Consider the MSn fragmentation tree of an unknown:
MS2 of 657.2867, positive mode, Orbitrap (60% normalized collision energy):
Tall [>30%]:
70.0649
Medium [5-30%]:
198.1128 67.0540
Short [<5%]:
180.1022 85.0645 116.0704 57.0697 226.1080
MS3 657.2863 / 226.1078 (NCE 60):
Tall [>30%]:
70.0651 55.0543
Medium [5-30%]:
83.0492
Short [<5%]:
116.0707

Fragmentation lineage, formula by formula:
C30H45N2O14+, minus C19H29NO10 gives C11H16NO4+
Identify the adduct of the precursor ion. [M+H]+
Empirical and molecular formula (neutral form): C30H44N2O14
Can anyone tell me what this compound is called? amyloid P-IN-1
What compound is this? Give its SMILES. C1CCC(C(=O)OCOC(=O)OC2CCOCC2)N1C(=O)CCCCC(=O)N1CCCC1C(=O)OCOC(=O)OC1CCOCC1
